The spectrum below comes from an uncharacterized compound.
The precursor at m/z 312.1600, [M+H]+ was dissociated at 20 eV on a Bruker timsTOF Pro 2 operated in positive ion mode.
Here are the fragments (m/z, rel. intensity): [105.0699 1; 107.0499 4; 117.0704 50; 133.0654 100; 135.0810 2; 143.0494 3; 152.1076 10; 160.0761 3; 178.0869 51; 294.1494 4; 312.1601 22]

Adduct [M+H]+ -> M = 312.1600 - 1.0073 = 311.1527 Da
The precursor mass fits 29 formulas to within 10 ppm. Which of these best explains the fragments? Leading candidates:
C12H21N7OS -0.3 ppm, 100%
C19H21NO3 +1.9 ppm, 100%
C13H22N5O2P +5.2 ppm, 100%
Coverage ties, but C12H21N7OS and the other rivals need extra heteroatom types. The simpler C19H21NO3 is right (+1.9 ppm; RDBE 10).
Key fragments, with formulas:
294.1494 C19H20NO2+, loss of water (H2O)
178.0869 C10H12NO2+, loss of C9H10O
152.1076 C9H14NO+, loss of C10H8O2
143.0494 C10H7O+, loss of C9H15NO2
133.0654 C9H9O+, loss of C10H13NO2
117.0704 C9H9+, loss of C10H13NO3
107.0499 C7H7O+, loss of C12H15NO2; hydroxybenzyl
Match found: C19H21NO3 / O=C(NCCCc1ccc(O)cc1)C1(O)Cc2ccccc2C1
